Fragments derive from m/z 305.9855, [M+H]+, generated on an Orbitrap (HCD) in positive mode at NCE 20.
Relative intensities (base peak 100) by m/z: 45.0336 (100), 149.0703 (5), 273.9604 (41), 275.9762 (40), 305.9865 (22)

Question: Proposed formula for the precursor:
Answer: C7H9IN5O+
Question: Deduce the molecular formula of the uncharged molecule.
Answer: C7H8IN5O
Question: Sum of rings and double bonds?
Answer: 6
Question: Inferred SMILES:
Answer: COCn1ncnc1-n1cc(I)cn1
